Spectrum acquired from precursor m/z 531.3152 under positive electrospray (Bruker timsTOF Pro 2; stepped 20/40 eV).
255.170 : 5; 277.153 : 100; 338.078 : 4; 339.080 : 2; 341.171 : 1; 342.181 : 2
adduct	[2M+Na]+
neutral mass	254.1630
formula	C13H22N2O3
fragments	277.153 C13H22N2NaO3+
